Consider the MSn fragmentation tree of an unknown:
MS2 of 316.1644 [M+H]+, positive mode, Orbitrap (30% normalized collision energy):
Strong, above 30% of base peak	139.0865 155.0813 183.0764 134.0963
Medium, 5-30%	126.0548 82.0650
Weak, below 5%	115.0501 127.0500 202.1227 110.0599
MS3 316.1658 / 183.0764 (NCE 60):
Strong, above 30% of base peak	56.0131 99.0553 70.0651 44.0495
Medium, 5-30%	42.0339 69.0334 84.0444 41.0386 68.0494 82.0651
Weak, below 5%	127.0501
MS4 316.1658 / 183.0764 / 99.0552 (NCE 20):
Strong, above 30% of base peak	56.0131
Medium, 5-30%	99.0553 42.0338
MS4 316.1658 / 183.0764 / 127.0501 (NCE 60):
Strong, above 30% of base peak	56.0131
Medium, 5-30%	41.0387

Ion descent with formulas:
C17H22N3O3+, minus C9H11N gives C8H11N2O3+, minus C4H4O2 gives C4H7N2O+
C17H22N3O3+, minus C9H11N gives C8H11N2O3+, minus C3H4O gives C5H7N2O2+
Which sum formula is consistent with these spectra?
C17H21N3O3
Tentative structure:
CC1Cc2ccccc2N1C(=O)CCCN1C(=O)CN(C)C1=O
Compound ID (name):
1-methyl-3-[4-(2-methyl-2,3-dihydro-1H-indol-1-yl)-4-oxobutyl]imidazolidine-2,4-dione
